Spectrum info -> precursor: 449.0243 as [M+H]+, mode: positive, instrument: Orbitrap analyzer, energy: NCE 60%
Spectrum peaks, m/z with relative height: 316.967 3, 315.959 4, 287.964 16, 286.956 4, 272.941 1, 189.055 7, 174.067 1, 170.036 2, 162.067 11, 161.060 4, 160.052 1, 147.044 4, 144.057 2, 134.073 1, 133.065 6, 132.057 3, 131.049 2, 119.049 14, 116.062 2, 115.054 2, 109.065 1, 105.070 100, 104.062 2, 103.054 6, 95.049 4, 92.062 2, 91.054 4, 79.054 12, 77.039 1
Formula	C20H17IO4
Smiles	Cc1ccc(C(=O)COc2ccc3c(C)c(C)c(=O)oc3c2I)cc1
